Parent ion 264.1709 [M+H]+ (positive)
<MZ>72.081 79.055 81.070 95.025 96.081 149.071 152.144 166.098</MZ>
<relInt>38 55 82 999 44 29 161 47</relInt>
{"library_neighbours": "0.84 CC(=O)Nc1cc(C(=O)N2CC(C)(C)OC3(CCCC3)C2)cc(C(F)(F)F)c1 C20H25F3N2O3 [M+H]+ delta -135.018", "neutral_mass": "263.1634", "candidate_formulas": "C14H21N3O2 (+0.9 ppm), C7H21N9S (-1.7 ppm), C12H26NO3P (-5.3 ppm), C13H26ClNO2 (-6.0 ppm); 7 CHNOPSFCl formulas within 10 ppm", "formula": "C14H21N3O2", "fragments": "166.098 C8H12N3O+, 152.144 C10H18N+, 96.081 C6H10N+, 95.025 C4H3N2O+, 81.070 C6H9+, 79.055 C6H7+, 72.081 C4H10N+", "smiles": "CC1(C)CN(C(=O)c2cc[nH]n2)CC2(CCCC2)O1", "instrument": "Bruker timsTOF Pro 2", "collision_energy": "40 eV", "ccs": "160.1"}
